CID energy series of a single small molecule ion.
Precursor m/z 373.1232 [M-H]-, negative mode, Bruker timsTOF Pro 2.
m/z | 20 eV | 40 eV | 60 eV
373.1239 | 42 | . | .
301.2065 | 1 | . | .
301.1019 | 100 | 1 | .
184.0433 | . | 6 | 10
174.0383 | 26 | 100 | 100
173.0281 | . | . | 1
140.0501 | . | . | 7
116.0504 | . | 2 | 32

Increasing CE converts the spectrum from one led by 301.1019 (C16H17N2O2S-) to one led by 174.0383 (C10H8NS-).
- Which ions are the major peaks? 301.1019 C16H17N2O2S-; 174.0383 C10H8NS-; 116.0504 C8H6N-
- Chemical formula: C19H22N2O4S
- What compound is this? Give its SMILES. Cc1ccccc1-c1nc(C(=O)N(CCC(=O)O)CC2CCCO2)cs1
